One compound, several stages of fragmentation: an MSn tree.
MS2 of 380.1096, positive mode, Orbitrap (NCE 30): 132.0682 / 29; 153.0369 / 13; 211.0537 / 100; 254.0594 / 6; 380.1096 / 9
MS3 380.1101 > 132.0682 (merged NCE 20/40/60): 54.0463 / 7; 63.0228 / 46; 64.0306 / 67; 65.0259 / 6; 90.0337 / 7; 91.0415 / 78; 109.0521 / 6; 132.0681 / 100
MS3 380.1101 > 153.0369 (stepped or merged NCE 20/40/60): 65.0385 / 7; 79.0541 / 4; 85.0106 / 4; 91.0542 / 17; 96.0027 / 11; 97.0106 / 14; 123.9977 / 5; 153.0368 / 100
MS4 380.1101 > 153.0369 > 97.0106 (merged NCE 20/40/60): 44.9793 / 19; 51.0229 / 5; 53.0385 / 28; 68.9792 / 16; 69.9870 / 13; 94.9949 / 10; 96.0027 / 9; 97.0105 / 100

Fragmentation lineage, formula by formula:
C17H22N3O3S2+ -(C9H14NO3S2)-> C8H8N2+
C17H22N3O3S2+ -(C9H13N3O2S)-> C8H9OS+ -(C3H4O)-> C5H5S+
{"adduct": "[M+H]+", "formula": "C17H21N3O3S2", "smiles": "CCCc1cc(C(=O)NN=C(C)c2ccc(NS(C)(=O)=O)cc2)cs1", "name": "N-(4-{N-[(5-propyl-3-thienyl)carbonyl]ethanehydrazonoyl}phenyl)methanesulfonamide"}
